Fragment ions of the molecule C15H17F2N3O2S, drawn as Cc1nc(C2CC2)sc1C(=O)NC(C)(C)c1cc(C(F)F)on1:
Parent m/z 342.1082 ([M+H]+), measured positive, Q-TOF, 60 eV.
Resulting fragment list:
strong (>30%): 140.0534 112.0217 85.0106 73.0109 68.0495
medium (5-30%): 183.0589 166.0326 139.0454 138.0374 111.0262 106.0646 104.0499 100.0214 77.0390 72.0027 70.9951
